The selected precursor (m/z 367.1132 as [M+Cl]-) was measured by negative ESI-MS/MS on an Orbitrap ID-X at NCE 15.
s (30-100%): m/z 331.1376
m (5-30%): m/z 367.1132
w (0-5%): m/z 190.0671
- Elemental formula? C17H18F2N4O
- Major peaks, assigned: 331.1376 C17H17F2N4O-; 190.0671 C11H9FNO-
- Name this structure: N-(2,4-difluorophenyl)-1-(6-methylpyridazin-3-yl)piperidine-3-carboxamide
- Please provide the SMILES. Cc1ccc(N2CCCC(C(=O)Nc3ccc(F)cc3F)C2)nn1
